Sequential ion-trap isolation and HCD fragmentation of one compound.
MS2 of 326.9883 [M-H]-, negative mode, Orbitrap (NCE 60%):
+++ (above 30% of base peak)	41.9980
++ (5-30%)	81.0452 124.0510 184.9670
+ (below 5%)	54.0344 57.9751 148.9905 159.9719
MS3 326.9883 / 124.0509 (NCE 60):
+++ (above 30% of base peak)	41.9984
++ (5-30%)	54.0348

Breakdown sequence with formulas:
C12H9Cl2N4OS-, minus C7H3Cl2NS gives C5H6N3O-
Formula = C12H10Cl2N4OS
Smiles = Cn1nccc1C(=O)NC(=S)Nc1cc(Cl)cc(Cl)c1
